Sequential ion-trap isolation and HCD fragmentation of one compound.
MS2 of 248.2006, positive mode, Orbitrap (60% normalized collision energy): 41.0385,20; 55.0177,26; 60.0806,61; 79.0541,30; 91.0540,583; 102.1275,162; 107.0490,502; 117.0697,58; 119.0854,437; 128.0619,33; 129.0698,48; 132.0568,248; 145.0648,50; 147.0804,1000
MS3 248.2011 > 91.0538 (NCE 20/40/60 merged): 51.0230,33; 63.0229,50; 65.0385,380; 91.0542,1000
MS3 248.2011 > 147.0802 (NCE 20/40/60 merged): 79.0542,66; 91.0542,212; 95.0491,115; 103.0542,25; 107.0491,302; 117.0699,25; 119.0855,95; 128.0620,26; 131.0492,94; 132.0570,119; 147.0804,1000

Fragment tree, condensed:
C16H26NO+ -(C9H19NO)-> C7H7+
C16H26NO+ -(C6H15N)-> C10H11O+
What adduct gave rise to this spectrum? [M+H]+
Best-fit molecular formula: C16H25NO
Which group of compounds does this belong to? Benzenoids > Tetralins
Top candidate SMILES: CCCN(CCC)C1CCc2cccc(O)c2C1
Compound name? 8-OH-Dpat
